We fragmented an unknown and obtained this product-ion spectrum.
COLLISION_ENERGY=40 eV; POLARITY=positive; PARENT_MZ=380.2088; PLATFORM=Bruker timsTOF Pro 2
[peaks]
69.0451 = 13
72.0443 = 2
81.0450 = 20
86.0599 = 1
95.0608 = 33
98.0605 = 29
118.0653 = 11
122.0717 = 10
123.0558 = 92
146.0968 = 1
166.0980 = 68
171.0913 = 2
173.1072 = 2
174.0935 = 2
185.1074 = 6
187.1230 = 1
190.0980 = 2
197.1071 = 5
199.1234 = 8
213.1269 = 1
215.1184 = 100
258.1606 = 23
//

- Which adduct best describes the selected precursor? [M+H]+
- From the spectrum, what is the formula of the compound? C21H25N5O2
- Annotation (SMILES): Cc1nn(-c2ccccc2)c(C)c1C1COCCN1C(=O)CCc1ncc[nH]1
